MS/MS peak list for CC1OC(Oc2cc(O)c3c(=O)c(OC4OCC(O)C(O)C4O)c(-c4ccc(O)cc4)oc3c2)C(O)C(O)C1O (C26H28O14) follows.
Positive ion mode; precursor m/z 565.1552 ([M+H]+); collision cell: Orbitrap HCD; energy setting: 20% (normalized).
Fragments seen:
**TALL, above 30% of base peak** 287.0555 [C15H11O6+] 433.1134 [C21H21O10+]
**MEDIUM, 5-30%** 73.0282 [C3H5O2+]
